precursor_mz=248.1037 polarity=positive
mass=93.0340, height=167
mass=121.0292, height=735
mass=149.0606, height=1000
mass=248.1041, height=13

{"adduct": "[M+H]+", "candidate_formulas": "C12H13N3O3 (+3.0 ppm), C10H18NO4P (-3.7 ppm), C7H14ClN7O (+6.4 ppm), C12H13F4N (-8.0 ppm); 13 CHNOPSFCl formulas within 10 ppm", "formula": "C12H13N3O3", "precursor_ion": "C12H14N3O3+", "rdbe": "8", "groups": "amide, benzene ring", "smiles": "CCOc1ccc(C(=O)Nc2nonc2C)cc1", "instrument": "Bruker timsTOF Pro 2", "collision_energy": "stepped 20/40/60 eV", "ccs": "154.4"}
